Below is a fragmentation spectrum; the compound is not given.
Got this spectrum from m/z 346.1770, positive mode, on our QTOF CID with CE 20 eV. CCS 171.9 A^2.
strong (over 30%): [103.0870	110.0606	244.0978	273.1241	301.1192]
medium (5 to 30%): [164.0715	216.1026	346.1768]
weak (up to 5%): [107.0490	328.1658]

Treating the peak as [M+H]+ leaves a neutral of 346.1770 - 1.0073 = 345.1697 Da.
Of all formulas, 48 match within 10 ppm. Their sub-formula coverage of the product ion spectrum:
C11H23N9O2S +0.5 ppm, 100%
C18H23N3O4 +2.5 ppm, 100%
C13H24ClN7O2 +5.0 ppm, 97%
C12H24N7O3P +5.5 ppm, 100%
C11H20FN9O3 +7.0 ppm, 100%
Candidate C18H23N3O4 preferred (+2.5 ppm, RDBE 9); candidates such as C11H23N9O2S achieve the same coverage only with more heteroatom kinds.
With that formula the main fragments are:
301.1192 C16H17N2O4+, loss of dimethylamine or ethylamine (C2H7N)
273.1241 C15H17N2O3+, loss of C3H7NO
244.0978 C14H14NO3+, loss of C4H10N2O
110.0606 C6H8NO+, loss of C12H16N2O3
103.0870 C4H11N2O+, loss of C14H13NO3
Match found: C18H23N3O4 / C(C(=O)NCC(=O)NCC)c1ccc(OCc2c(C)noc2C)cc1
